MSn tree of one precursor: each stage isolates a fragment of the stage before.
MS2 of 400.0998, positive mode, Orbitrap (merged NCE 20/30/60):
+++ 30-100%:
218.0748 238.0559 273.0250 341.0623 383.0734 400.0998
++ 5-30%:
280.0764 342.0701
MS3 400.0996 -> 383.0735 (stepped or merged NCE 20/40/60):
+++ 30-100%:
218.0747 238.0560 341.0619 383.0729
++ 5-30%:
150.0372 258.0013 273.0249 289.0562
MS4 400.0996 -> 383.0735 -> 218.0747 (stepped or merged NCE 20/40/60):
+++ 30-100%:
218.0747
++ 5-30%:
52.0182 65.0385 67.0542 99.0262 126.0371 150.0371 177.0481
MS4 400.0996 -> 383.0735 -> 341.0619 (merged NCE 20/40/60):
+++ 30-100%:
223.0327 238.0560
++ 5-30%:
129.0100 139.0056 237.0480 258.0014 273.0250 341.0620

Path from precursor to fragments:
C19H19ClN5OS+ -(H3N)-> C19H16ClN4OS+ -(C8H4ClNO)-> C11H12N3S+
C19H19ClN5OS+ -(H3N)-> C19H16ClN4OS+ -(C2H2O)-> C17H14ClN4S+
Adduct: [M+H]+
Formula: C19H18ClN5OS
Smiles: Cc1sc2c(c1C)C(c1ccc(Cl)cc1)=NC(CC(N)=O)c1nnc(C)n1-2
